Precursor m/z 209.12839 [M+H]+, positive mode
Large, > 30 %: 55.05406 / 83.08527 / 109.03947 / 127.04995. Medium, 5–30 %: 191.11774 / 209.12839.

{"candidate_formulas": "C11H16N2O2 (-0.3 ppm), C6H17ClN6 (+3.8 ppm)", "formula": "C11H16N2O2", "smiles": "Cc1cc(C(=O)O)nn1C1CCCCC1", "name": "1-cyclohexyl-5-methyl-1H-pyrazole-3-carboxylic acid", "instrument": "Orbitrap ID-X", "collision_energy": "30% (normalized)"}
